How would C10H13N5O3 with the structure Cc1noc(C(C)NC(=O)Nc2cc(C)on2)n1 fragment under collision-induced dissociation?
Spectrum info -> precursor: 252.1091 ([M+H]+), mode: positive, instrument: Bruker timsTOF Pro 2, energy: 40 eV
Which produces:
data = {69.046: (2, "C3H5N2+"), 69.994: 12, 83.025: (9, "C3H3N2O+"), 85.041: (3, "C3H5N2O+"), 97.041: (3, "C4H5N2O+"), 99.056: (8, "C4H7N2O+"), 125.035: (100, "C5H5N2O2+")}
